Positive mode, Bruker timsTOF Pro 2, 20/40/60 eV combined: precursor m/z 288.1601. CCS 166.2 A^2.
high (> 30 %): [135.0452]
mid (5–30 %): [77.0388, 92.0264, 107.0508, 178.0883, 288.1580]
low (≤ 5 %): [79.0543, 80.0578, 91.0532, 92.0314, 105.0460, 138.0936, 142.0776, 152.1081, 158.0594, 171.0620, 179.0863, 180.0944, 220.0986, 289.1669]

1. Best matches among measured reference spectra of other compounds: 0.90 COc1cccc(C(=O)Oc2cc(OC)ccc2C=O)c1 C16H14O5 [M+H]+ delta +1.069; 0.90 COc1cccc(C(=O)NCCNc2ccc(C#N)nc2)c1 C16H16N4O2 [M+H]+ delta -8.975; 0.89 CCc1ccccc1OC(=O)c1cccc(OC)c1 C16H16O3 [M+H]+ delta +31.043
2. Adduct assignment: [M+H-H2O]+
3. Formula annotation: C17H23NO4
4. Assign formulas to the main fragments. 178.0883 C10H12NO2+; 135.0452 C8H7O2+; 107.0508 C7H7O+; 92.0264 C6H4O+; 77.0388 C6H5+
5. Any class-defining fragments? 135.0452 = methylenedioxybenzyl or methoxybenzoyl; 77.0388 = phenyl
6. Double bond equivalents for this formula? 7
7. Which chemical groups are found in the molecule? amide, alcohol, methoxy, benzene ring, morpholine
8. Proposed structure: COc1cccc(C(=O)N2CCOCC2C2CCCC2O)c1
